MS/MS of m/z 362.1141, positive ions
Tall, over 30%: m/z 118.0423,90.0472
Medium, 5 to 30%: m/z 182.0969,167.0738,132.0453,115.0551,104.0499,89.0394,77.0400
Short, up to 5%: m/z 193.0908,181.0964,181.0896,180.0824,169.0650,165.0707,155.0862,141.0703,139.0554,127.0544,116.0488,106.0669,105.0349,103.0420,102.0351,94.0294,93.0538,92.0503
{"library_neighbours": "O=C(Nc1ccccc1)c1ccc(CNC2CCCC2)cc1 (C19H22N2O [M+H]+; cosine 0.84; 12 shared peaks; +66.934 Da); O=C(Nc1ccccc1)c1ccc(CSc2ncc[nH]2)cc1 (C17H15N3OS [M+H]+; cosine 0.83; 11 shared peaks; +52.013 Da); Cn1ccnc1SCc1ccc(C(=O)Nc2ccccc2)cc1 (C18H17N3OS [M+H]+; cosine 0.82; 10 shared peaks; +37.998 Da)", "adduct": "[M+H]+", "formula": "C20H15N3O4", "fragments": "182.0969 C13H12N+; 167.0738 C12H9N+; 104.0499 C7H6N+; 90.0472 C7H6+; 89.0394 C7H5+", "rdbe": "15", "smiles": "O=C(Nc1ccccc1)c1ccc(Cn2nc(-c3ccco3)oc2=O)cc1", "name": "4-{[5-(furan-2-yl)-2-oxo-2,3-dihydro-1,3,4-oxadiazol-3-yl]methyl}-N-phenylbenzamide", "instrument": "Bruker timsTOF Pro 2", "collision_energy": "60 eV", "ccs": "196.2"}
